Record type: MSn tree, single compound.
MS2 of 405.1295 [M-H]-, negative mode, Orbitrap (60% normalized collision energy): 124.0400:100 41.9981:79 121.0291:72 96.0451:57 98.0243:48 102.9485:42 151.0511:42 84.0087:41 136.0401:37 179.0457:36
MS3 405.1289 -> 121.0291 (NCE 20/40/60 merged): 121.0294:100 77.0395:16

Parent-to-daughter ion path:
C19H21N2O8- -(C12H16N2O6)-> C7H5O2-
- So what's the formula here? C19H22N2O8
- Compound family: Benzene and substituted derivatives / Benzoic acids and derivatives
- Please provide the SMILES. C=C1CCOC2(C(O)C(C)(O)COC(=O)c3ccccc3)NC(=O)C1(O)NC2=O
- Compound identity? Bicyclomycin benzoate
